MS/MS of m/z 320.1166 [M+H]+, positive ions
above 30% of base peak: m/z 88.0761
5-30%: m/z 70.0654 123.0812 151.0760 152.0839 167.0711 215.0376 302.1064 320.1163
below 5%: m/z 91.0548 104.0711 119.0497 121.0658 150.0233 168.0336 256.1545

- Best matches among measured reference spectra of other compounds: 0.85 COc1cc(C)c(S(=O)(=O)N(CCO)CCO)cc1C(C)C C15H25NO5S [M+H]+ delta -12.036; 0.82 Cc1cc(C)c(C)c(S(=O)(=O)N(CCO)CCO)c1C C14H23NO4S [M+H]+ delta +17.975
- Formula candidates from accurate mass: C9H18ClN9S (-0.4 ppm), C13H21NO6S (+1.1 ppm), C15H18N3O3P (+2.3 ppm), C8H16F3N5O5 (-3.2 ppm), C9H20F3N5S2 (-6.0 ppm); 54 CHNOPSFCl formulas within 10 ppm
- Which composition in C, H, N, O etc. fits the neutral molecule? C13H21NO6S
- Which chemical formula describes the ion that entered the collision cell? C13H22NO6S+
- Which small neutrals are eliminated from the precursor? H2O (water) to 302.1064
- What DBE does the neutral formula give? 4
- In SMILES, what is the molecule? COc1cc(S(=O)(=O)N(CCO)CCO)c(OC)cc1C
- Which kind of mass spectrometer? Bruker timsTOF Pro 2
- Collision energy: 20 eV
- CCS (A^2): 167.3
